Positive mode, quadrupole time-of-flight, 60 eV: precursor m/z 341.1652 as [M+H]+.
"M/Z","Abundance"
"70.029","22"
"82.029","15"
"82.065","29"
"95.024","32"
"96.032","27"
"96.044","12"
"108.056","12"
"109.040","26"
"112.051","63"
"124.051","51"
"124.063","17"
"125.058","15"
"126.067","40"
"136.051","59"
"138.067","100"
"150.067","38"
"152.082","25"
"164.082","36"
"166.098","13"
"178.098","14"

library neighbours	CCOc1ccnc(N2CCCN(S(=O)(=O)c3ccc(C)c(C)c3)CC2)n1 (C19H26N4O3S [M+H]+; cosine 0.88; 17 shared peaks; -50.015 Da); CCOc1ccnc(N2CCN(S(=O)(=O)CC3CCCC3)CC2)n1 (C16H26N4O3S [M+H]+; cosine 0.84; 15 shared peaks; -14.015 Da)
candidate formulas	C20H21FN2O2 (-2.3 ppm), C14H29ClN2O3S (-2.4 ppm), C15H24N4O3S (+3.0 ppm), C17H25ClN2O3 (+7.5 ppm), C12H26ClFN6S (-9.7 ppm); 44 CHNOPSFCl formulas within 10 ppm
formula	C15H24N4O3S
rdbe	6
smiles	C=C(C)CS(=O)(=O)N1CCCN(c2nccc(OCC)n2)CC1
